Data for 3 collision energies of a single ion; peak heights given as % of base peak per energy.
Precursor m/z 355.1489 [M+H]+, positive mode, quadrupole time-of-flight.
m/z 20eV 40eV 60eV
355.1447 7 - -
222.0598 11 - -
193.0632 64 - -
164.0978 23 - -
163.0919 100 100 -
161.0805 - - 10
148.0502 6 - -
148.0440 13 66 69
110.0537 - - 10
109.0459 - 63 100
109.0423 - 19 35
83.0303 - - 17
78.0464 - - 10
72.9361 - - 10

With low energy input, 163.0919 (C11H12F+) is the prominent product ion; with high energy input, 109.0459 (C7H6F+) is.
Formula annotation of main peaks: 193.0632 C6H13N2O3S+, 163.0919 C11H12F+, 148.0440 C5H10NO2S+, 109.0459 C7H6F+
Q: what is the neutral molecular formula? C17H23FN2O3S
Annotated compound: 2-(1,1-dioxo-1lambda6-thiomorpholin-4-yl)-N-[1-(4-fluorophenyl)cyclopentyl]acetamide
Best-matching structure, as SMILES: O=C(CN1CCS(=O)(=O)CC1)NC1(c2ccc(F)cc2)CCCC1
